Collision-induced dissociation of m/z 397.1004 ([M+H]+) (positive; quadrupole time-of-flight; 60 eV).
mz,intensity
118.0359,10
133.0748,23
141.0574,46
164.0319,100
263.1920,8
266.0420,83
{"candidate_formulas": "C18H15F3N2O5 (-0.5 ppm), C19H14ClFN6O (+7.5 ppm), C12H22ClN6O3PS (+7.8 ppm), C11H25ClN2O9S (-9.6 ppm); 210 CHNOPSFCl formulas within 10 ppm", "formula": "C18H15F3N2O5", "fragments": "266.0420 C13H7F3NO2+, 164.0319 C6H5F3NO+", "smiles": "O=C(O)C1CN(C(=O)c2ccc(Oc3ccc(C(F)(F)F)cn3)cc2)CCO1"}
